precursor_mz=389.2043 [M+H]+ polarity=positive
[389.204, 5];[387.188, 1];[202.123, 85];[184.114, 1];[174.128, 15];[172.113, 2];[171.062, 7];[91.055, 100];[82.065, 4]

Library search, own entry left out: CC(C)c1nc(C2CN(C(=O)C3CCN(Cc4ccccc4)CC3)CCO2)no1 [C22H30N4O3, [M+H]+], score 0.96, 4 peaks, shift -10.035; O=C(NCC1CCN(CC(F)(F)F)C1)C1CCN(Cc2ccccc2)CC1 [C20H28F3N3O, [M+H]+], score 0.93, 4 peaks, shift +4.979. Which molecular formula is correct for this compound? C22H26F2N2O2. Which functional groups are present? amide; tertiary amine; benzene ring; piperidine. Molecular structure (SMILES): O=C(NCCc1ccc(OC(F)F)cc1)C1CCN(Cc2ccccc2)CC1. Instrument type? Bruker timsTOF Pro 2. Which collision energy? 40 eV. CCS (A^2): 183.7.
